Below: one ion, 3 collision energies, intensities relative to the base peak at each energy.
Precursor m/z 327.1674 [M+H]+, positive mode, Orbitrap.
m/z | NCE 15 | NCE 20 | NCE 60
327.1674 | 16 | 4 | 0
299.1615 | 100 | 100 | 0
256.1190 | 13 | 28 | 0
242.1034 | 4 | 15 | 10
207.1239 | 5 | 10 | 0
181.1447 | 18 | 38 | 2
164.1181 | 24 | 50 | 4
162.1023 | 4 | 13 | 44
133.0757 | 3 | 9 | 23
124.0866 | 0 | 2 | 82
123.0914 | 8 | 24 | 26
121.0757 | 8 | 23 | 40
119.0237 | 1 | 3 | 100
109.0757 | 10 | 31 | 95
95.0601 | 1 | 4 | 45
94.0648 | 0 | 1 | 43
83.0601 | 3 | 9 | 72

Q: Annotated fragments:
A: 207.1239 C10H15N4O+, 181.1447 C9H17N4+, 164.1181 C9H14N3+, 162.1023 C9H12N3+, 133.0757 C8H9N2+, 124.0866 C6H10N3+, 123.0914 C7H11N2+, 121.0757 C7H9N2+
Q: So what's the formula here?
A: C15H18N8O
Q: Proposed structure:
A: CN1CC(NC(=O)c2ccn3nnnc3c2)C(c2cncn2C)C1
